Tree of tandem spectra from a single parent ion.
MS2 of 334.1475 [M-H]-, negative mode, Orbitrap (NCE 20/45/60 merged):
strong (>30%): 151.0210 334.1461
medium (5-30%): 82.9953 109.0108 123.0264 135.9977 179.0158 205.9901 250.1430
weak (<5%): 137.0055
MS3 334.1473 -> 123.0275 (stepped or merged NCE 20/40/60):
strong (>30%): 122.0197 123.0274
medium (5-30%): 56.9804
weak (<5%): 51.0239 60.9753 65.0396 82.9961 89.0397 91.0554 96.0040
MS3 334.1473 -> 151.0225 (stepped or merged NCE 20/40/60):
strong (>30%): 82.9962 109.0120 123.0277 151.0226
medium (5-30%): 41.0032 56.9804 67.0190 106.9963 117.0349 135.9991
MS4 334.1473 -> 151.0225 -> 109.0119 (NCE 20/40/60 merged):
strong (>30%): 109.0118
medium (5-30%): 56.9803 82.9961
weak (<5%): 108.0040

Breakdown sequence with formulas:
C18H24NO3S- -(C11H17NO3)-> C7H7S-
C18H24NO3S- -(C10H17NO2)-> C8H7OS- -(C2H2O)-> C6H5S-
FORMULA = C18H25NO3S
SMILES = CCCCC(CC)CN1C(=O)C(O)=C(C(C)=O)C1c1cccs1
